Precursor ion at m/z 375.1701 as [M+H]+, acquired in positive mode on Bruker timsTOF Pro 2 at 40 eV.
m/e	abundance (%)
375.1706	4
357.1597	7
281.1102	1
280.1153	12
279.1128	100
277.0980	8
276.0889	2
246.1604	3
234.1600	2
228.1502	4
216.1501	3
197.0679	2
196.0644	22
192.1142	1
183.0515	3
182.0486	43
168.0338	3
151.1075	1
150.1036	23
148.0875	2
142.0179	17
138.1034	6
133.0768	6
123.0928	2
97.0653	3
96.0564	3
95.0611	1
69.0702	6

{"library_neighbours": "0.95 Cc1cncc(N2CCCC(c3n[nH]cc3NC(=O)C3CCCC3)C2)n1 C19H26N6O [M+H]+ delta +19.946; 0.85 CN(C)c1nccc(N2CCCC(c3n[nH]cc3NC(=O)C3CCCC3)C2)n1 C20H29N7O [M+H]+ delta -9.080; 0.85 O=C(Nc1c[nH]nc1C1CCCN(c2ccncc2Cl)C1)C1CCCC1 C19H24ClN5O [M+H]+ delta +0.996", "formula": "C18H23ClN6O", "smiles": "O=C(Nc1c[nH]nc1C1CCCN(c2ncc(Cl)cn2)C1)C1CCCC1"}
